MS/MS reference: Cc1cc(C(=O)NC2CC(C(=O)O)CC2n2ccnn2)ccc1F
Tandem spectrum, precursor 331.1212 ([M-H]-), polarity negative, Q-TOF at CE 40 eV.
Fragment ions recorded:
{"ions": [[68.0255, 11, "C2H2N3-"], [109.0460, 9, "C7H6F-"], [114.0354, 6, "C8H4N-"], [121.0778, 6], [134.0412, 52, "C8H5FN-"], [149.0722, 8, "C8H9N2O-"], [152.0518, 100, "C8H7FNO-"], [176.0524, 7, "C10H7FNO-"], [193.0786, 15], [218.0993, 6, "C13H13FNO-"], [231.1298, 9], [257.1092, 9]]}
CCS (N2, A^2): 177.9
